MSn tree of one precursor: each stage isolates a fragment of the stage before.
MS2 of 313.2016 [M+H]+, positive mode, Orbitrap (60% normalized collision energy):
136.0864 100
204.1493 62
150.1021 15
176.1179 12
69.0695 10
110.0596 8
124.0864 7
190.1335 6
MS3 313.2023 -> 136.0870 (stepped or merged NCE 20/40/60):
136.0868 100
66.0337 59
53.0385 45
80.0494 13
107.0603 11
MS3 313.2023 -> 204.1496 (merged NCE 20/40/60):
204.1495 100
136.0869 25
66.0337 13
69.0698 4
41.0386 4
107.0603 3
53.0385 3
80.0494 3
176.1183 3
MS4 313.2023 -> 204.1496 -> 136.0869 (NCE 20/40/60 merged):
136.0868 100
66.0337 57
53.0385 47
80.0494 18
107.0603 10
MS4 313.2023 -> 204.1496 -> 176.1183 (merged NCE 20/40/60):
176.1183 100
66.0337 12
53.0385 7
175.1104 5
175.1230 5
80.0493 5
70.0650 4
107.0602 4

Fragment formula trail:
C18H25N4O+ -(C11H15NO)-> C7H10N3+
C18H25N4O+ -(C6H7NO)-> C12H18N3+ -(C5H8)-> C7H10N3+
C18H25N4O+ -(C6H7NO)-> C12H18N3+ -(C2H4)-> C10H14N3+
What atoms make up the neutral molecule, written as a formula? C18H24N4O. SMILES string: Cc1cc(OCC2CCN(c3ncnc(C)c3C)CC2)ccn1.
